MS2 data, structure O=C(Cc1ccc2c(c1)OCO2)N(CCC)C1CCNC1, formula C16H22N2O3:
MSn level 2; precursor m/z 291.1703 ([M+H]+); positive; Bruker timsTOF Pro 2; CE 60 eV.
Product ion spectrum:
Tall | 77.0393,135.0449
Medium | 79.0549,101.1080,105.0340
Short | 70.0661
CCS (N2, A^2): 171.2
